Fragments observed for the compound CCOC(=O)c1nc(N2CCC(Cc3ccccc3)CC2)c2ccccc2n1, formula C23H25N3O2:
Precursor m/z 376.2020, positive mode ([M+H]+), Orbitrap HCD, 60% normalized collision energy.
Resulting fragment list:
major, >30%: m/z 304.1811	248.1182	219.0918	155.0854
moderate, 5-30%: m/z 302.1654	184.1121	167.0855	165.0545	158.0712	131.0602	91.0541	82.0650
